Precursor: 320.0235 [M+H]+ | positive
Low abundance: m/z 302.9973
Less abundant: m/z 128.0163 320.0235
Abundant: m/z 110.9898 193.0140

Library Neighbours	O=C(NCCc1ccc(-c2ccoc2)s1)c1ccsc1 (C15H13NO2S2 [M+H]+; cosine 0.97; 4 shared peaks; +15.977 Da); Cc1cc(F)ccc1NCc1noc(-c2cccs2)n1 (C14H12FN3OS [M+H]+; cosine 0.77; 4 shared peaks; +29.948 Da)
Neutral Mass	319.0159
Formula	C15H13NOS3
Smiles	c1cc(-c2cccs2)sc1CCNC(=O)c1cccs1
Name	N-(2-{[2,2'-bithiophene]-5-yl}ethyl)thiophene-2-carboxamide
Instrument	Orbitrap ID-X
Collision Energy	NCE 20%
